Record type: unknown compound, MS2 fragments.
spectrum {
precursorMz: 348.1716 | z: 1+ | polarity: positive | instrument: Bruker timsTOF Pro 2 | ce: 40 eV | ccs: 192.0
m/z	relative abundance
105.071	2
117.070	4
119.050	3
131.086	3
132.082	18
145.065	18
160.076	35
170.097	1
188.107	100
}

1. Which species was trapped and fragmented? [M+H]+
2. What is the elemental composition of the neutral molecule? C21H21N3O2
3. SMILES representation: Cc1ccc(-c2noc(CN3CCC4(C3)OCc3ccccc34)n2)cc1
